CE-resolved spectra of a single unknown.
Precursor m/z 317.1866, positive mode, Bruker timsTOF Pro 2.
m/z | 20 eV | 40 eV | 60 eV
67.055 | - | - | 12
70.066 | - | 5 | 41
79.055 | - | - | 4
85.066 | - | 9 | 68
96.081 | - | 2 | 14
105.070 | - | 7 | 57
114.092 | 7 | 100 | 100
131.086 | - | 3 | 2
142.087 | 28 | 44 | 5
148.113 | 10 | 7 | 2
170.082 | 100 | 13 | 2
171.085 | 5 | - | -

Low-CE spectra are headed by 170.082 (C8H12NO3+); high-CE spectra are headed by 114.092 (C6H12NO+).
{"adduct": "[M+H]+", "formula": "C18H24N2O3", "smiles": "C(=O)(CN1CCCCC(O)C1=O)N1CCCc2ccccc2C1"}
